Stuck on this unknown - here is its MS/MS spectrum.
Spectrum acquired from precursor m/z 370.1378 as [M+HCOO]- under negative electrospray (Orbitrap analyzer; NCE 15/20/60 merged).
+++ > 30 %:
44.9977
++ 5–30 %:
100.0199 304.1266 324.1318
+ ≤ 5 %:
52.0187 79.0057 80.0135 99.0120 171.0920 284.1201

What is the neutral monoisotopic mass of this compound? 325.1402
Annotate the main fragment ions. 324.1318 C16H17F3N3O-; 304.1266 C16H16F2N3O-; 284.1201 C16H15FN3O-; 100.0199 C4H3FNO-
Which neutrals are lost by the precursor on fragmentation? CH2O2 (formic acid from the adduct) to 324.1318
Formula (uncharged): C16H18F3N3O
Tentative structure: Cn1nccc1-c1ccc(CCNC(=O)CCC(F)(F)F)cc1
